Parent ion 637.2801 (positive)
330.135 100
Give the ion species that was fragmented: [2M+Na]+. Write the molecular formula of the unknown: C14H18FN5O2. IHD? 8. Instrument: Bruker timsTOF Pro 2. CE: 20 eV. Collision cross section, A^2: 240.6.
